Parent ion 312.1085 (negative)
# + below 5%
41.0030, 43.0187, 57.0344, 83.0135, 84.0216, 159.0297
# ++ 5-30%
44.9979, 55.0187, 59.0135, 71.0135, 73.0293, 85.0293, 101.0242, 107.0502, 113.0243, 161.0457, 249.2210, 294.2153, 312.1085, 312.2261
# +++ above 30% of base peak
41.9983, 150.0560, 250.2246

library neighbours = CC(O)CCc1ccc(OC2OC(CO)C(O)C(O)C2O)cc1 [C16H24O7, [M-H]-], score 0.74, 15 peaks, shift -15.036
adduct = [M-H]-
formula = C14H19NO7
fragments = 161.0457 C6H9O5-, 150.0560 C8H8NO2-, 101.0242 C4H5O3-, 71.0135 C3H3O2-, 41.9983 CNO-
groups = amide, alcohol, glycoside, benzene ring
smiles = NC(=O)C(OC1OC(CO)C(O)C(O)C1O)c1ccccc1
name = (2R)-2-phenyl-2-[(2S,3R,4S,5S,6R)-3,4,5-trihydroxy-6-(hydroxymethyl)oxan-2-yl]oxyacetamide
instrument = Orbitrap ID-X, MSn scans merged into one pseudo-MS2
collision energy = merged NCE 20/30/40/60
